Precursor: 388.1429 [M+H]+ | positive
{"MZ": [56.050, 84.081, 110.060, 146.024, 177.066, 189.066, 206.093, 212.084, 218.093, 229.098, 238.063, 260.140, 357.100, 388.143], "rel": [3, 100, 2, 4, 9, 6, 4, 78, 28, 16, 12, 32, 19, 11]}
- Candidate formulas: C21H17F4N3 (-0.6 ppm), C20H22ClN3O3 (+1.7 ppm), C10H20ClF2N9O3 (+2.7 ppm), C11H26N5O6PS (+3.8 ppm); 54 CHNOPSFCl formulas within 5 ppm
- What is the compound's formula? C20H22ClN3O3
- Product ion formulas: 260.140 C14H18N3O2+, 212.084 C11H15ClNO+, 84.081 C5H10N+
- Which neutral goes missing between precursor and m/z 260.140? C6H5ClO
- Structural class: Benzenoids > Benzene and substituted derivatives > N-phenylureas
- In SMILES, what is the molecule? CNC(=O)c1cccc(NC(=O)N2CCC(Oc3ccccc3Cl)CC2)c1
- Which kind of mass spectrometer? Orbitrap ID-X
- Energy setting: NCE 20
